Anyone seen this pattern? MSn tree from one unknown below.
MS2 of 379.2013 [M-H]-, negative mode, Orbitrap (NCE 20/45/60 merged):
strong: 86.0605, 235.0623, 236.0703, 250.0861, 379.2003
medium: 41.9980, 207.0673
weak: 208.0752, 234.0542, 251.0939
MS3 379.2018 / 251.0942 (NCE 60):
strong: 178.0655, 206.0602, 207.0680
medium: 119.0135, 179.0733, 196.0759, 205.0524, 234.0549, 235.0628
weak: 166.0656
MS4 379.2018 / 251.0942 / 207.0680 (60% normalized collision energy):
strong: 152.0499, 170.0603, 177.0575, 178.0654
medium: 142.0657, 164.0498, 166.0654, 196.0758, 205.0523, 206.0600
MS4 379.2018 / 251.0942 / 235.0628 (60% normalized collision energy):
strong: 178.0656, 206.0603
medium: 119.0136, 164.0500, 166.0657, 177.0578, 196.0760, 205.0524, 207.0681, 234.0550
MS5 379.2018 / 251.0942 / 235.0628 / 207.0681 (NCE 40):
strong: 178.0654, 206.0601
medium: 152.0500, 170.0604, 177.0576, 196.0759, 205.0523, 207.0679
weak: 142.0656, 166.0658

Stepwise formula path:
C23H27N2O3-, minus C7H14NO gives C16H13NO2-, minus C2H4O gives C14H9NO-
C23H27N2O3-, minus C7H14NO gives C16H13NO2-, minus CH4 gives C15H9NO2-, minus CO gives C14H9NO-
1. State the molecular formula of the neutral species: C23H28N2O3
2. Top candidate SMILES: CCOc1ccc(C(CNC(=O)C(C)C)c2c[nH]c3ccccc23)cc1OC
